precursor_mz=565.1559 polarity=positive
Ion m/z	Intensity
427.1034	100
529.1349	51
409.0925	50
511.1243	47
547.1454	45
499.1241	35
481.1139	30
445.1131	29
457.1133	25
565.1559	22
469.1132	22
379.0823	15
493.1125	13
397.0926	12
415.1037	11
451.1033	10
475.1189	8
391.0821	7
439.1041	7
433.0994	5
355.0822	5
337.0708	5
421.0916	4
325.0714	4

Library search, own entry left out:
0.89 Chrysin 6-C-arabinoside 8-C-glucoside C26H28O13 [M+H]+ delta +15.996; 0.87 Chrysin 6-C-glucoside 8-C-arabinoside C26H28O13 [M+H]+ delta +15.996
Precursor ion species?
[M+H]+
Formulas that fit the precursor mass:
C26H28O14 (+1.3 ppm), C22H25ClF4N6O5 (-4.4 ppm), C19H28ClF2N10O2PS (-4.5 ppm); 384 CHNOPSFCl formulas within 5 ppm
Suggest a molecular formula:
C26H28O14
Composition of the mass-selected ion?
C26H29O14+
What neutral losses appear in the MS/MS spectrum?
H2O (water) to 547.1454; H4O2 (two waters) to 529.1349
How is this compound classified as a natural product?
Shikimates and Phenylpropanoids > Flavonoids
Structural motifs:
phenol; alcohol; benzene ring
Record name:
Corymboside
What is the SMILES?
O=c1cc(-c2ccc(O)cc2)oc2c(C3OC(CO)C(O)C(O)C3O)c(O)c(C3OCC(O)C(O)C3O)c(O)c12
Which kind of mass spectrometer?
Orbitrap ID-X
Which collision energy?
20% (normalized)
